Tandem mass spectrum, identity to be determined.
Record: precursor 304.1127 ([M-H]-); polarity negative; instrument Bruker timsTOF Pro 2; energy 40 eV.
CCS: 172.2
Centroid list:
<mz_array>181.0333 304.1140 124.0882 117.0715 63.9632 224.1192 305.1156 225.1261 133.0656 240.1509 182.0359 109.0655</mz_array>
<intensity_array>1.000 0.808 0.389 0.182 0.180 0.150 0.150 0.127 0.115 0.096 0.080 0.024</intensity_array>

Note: [M-H]- assumed; M = 304.1127 + 1.0073 = 305.1200 Da.
Only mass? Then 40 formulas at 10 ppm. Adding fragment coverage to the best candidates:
C15H19N3O2S +0.6 ppm, 94%
C12H20FN3O3S -3.2 ppm, 91%
C13H24NO3PS -4.8 ppm, 89%
C15H19N3O2S accounts for the largest share of fragment intensity and is selected (+0.6 ppm, RDBE 8).
Breaking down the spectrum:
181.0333 C9H9O2S-, loss of C6H9N3
124.0882 C6H10N3-, loss of C9H8O2S
117.0715 C9H9-, loss of C6H9N3O2S
63.9632 O2S-, loss of C15H18N3
Taken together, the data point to Cc1nn(C)c(NS(=O)(=O)c2ccc3c(c2)CCC3)c1C (C15H19N3O2S).
